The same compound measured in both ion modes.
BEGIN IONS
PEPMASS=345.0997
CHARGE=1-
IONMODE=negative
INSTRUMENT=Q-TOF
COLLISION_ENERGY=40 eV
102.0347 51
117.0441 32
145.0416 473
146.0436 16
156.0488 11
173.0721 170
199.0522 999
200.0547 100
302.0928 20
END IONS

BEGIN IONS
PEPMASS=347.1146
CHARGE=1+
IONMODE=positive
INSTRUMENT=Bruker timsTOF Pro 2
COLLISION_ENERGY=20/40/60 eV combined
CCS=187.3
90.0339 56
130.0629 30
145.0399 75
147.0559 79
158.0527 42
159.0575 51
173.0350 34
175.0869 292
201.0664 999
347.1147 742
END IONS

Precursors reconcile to 346.1070 from 345.0997 as [M-H]-, 346.1073 from 347.1146 as [M+H]+.
- Formula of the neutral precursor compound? C19H14N4O3
- Annotate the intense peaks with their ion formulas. from the [M+H]+ precursor, 201.0664 C11H9N2O2+; 175.0869 C10H11N2O+; 159.0575 C9H7N2O+; 147.0559 C8H7N2O+; 145.0399 C8H5N2O+
- Structure, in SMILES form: Cc1cc(O)c2cc(NC(=O)c3n[nH]c(=O)c4ccccc34)ccc2n1
